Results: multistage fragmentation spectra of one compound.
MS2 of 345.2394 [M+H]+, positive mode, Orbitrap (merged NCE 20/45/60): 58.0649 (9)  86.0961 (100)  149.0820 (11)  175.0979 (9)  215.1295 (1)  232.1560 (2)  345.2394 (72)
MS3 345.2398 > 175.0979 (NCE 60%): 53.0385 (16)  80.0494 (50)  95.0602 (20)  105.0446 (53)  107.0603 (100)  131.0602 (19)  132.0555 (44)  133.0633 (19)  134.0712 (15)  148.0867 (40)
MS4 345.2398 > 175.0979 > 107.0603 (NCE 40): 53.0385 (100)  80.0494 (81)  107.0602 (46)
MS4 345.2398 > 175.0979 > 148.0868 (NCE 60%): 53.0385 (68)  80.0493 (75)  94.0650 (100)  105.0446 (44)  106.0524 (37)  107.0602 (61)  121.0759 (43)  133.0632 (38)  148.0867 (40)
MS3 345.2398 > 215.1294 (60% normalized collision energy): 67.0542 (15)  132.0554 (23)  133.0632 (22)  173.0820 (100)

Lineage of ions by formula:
C18H29N6O+ -(C9H18N2O)-> C9H11N4+ -(C3H4N2)-> C6H7N2+
C18H29N6O+ -(C9H18N2O)-> C9H11N4+ -(CHN)-> C8H10N3+
C18H29N6O+ -(C6H14N2O)-> C12H15N4+
Formula	C18H28N6O
Smiles	CCN(CC)CC(=O)NCC1CC(Nc2ncnc3cc(C)[nH]c23)C1
